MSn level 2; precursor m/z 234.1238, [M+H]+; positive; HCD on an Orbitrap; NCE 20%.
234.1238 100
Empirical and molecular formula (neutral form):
C12H15N3O2
How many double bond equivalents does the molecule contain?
7
